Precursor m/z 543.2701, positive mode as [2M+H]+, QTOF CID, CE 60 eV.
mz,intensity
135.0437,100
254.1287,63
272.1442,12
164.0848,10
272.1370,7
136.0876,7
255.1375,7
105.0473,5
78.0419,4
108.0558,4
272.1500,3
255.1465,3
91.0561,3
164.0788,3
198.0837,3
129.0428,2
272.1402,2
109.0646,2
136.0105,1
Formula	C15H17N3O2
Diagnostic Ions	135.0437 = methylenedioxybenzyl or methoxybenzoyl
Name	N-(3-cyclopropyl-4-methyl-1H-pyrazol-5-yl)-4-methoxybenzamide
Smiles	c1(C(=O)Nc2[nH]nc(C3CC3)c2C)ccc(OC)cc1
